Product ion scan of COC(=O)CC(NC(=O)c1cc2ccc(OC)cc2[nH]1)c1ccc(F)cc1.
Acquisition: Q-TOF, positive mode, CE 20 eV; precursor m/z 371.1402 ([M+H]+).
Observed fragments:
354.1153:84 (C20H17FNO4+), 339.1148:22 (C19H16FN2O3+), 312.1042:31, 297.1057:59 (C17H14FN2O2+), 296.1091:26 (C18H15FNO2+), 294.0936:81 (C18H13FNO2+), 280.0777:60 (C17H11FNO2+), 191.0822:1000, 181.0670:144 (C10H10FO2+), 174.0558:888, 148.0769:126, 139.0563:821 (C8H8FO+)
Ion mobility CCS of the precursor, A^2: 191.8
